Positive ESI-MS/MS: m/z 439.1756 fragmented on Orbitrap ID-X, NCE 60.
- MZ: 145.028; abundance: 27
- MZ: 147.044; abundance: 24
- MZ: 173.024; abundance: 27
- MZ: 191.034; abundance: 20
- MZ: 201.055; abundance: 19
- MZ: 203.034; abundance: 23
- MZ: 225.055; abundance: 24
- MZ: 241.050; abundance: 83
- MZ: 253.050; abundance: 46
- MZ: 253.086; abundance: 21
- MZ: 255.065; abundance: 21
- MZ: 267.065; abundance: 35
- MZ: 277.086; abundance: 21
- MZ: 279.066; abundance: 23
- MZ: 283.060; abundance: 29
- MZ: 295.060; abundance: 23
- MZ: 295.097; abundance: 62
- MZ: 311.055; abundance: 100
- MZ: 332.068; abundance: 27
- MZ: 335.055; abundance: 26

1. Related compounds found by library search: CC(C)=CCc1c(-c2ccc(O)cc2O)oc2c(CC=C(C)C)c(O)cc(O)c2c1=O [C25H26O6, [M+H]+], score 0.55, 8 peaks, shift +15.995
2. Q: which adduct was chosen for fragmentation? [M+H]+
3. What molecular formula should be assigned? C25H26O7
4. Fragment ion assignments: 335.055 C19H11O6+; 332.068 C20H12O5+; 311.055 C17H11O6+; 295.097 C18H15O4+; 283.060 C16H11O5+; 267.065 C16H11O4+; 253.050 C15H9O4+; 241.050 C14H9O4+
5. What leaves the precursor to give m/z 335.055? C6H16O
6. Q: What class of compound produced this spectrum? Phenylpropanoids and polyketides > Flavonoids > Flavones
7. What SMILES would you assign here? C=C(C)C(O)Cc1c(O)cc(O)c2c(=O)c(CC=C(C)C)c(-c3ccc(O)cc3O)oc12
